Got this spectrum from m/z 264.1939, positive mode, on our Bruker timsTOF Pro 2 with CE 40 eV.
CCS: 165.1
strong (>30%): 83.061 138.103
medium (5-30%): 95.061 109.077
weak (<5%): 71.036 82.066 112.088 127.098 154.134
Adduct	[M+H]+
Neutral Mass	263.1858
Precursor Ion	C12H22N7+
Fragments	138.103 C7H12N3+, 109.077 C6H9N2+, 95.061 C5H7N2+, 83.061 C4H7N2+, 71.036 CH3N4+
Formula	C12H21N7
Rdbe	6
Groups	secondary amine, pyrazole
Smiles	CCCCn1nnnc1CNCCn1cc(C)cn1
